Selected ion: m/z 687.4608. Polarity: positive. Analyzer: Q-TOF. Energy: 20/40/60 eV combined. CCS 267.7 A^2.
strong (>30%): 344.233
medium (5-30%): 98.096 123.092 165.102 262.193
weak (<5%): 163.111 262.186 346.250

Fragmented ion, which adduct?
[2M+H]+
Elemental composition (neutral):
C20H29N3O2
For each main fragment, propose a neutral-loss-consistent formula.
344.233 C20H30N3O2+, 262.193 C15H24N3O+, 165.102 C9H13N2O+, 123.092 C7H11N2+, 98.096 C6H12N+
Resolved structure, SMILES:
Cc1ccc(C2CCCCCN2C(=O)CCc2c(C)nn(C)c2C)o1
Putative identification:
1-[2-(5-methylfuran-2-yl)azepan-1-yl]-3-(1,3,5-trimethyl-1H-pyrazol-4-yl)propan-1-one
